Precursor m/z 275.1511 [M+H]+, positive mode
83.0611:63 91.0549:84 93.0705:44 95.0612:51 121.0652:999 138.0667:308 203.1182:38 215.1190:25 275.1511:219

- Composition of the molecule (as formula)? C14H18N4O2
- Main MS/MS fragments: 138.0667 C6H8N3O+, 121.0652 C8H9O+, 95.0612 C5H7N2+, 91.0549 C7H7+, 83.0611 C4H7N2+
- Which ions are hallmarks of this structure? 91.0549 = benzyl/tropylium
- Which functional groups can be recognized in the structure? methoxy; urea; benzene ring; pyrazole
- Structure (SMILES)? COc1ccccc1CNC(=O)NCc1ccnn1C
- Best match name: 1-[(2-methoxyphenyl)methyl]-3-[(1-methyl-1H-pyrazol-5-yl)methyl]urea
- Which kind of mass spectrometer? Bruker timsTOF Pro 2
- Collision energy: 20 eV
- CCS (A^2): 167.2
